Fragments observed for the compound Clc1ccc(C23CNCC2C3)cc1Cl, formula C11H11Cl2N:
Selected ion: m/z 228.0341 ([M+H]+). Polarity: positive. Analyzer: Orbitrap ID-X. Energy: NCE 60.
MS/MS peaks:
| m/z | rel. int. |
|---|---|
| 186.995 | 873 |
| 185.987 | 300 |
| 176.039 | 314 |
| 158.976 | 955 |
| 152.026 | 331 |
| 151.018 | 171 |
| 141.070 | 999 |
| 117.057 | 482 |
